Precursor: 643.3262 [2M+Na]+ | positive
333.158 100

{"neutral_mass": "310.1681", "formula": "C19H22N2O2", "instrument": "Bruker timsTOF Pro 2", "collision_energy": "stepped 20/40/60 eV", "ccs": "276.5"}
